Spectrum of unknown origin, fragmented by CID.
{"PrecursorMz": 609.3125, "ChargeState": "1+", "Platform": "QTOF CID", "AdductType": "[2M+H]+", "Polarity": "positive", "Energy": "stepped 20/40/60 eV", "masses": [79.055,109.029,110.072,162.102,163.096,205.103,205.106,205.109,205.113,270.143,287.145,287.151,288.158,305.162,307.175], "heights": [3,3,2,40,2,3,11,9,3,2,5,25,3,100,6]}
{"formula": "C15H20N4O3", "smiles": "Cc1ccc(C(=O)NCC2CC(c3nncn3C)CC2O)o1"}
